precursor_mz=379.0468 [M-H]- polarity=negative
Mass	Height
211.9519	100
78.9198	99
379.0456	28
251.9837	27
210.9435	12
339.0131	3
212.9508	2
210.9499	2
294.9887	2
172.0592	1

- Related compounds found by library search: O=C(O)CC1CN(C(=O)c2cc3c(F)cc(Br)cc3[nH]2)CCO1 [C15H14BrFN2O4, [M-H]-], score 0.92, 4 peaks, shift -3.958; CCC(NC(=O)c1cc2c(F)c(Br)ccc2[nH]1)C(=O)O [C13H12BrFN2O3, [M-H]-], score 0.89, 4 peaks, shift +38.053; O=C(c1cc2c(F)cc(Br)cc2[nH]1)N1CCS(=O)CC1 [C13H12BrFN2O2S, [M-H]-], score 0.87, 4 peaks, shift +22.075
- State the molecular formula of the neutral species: C17H18BrFN2O2
- Key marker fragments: 78.9198 = bromide
- Functional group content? amide; benzene ring; indole; aryl fluoride; aryl bromide
- Name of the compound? 6-bromo-N-cyclopropyl-4-fluoro-N-[(oxolan-3-yl)methyl]-1H-indole-2-carboxamide
- Structure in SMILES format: O=C(c1cc2c(F)cc(Br)cc2[nH]1)N(CC1CCOC1)C1CC1
- Instrument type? Bruker timsTOF Pro 2
- CE: 40 eV
- Collision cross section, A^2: 181.6
